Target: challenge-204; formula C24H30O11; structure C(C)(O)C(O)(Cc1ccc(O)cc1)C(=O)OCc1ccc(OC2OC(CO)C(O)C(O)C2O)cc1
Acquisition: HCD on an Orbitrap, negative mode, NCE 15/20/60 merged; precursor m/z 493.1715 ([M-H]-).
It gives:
strong (>30%): 107.0499 [C7H7O-] 225.0761 [C11H13O5-]
medium (5-30%): 163.0398 [C9H7O3-] 181.0502 [C9H9O4-]
weak (<5%): 121.0293 [C7H5O2-] 135.0449 [C8H7O2-] 387.1278 [C17H23O10-]
